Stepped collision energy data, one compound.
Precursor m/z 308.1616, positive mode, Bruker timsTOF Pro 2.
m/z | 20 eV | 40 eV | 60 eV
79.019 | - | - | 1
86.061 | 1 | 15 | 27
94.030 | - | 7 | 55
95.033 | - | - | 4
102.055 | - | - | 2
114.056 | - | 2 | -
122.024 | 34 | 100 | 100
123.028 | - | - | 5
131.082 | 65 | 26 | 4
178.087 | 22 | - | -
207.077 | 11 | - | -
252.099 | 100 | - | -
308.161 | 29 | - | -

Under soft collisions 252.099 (C11H14N3O4+) leads; under hard collisions 122.024 (C6H4NO2+) leads.
1. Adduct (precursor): [M+H]+
2. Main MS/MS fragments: 252.099 C11H14N3O4+, 207.077 C10H11N2O3+, 178.087 C10H12NO2+, 131.082 C5H11N2O2+, 122.024 C6H4NO2+, 94.030 C5H4NO+, 86.061 C4H8NO+
3. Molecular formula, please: C15H21N3O4
4. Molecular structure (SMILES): CC(C)COc1ccc(C(=O)N2CCOC(C(N)=O)C2)cn1
5. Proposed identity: 4-[6-(2-methylpropoxy)pyridine-3-carbonyl]morpholine-2-carboxamide
